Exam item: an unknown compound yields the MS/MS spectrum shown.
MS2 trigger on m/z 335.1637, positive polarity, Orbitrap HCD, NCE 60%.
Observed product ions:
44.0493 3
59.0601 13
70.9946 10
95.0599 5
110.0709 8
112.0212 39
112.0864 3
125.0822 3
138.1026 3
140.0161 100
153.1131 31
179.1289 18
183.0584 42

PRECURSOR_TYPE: [M+H]+
Formula: C15H22N6OS
What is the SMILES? CCNc1cc(NCCNC(=O)c2sc(C)nc2C)nc(C)n1
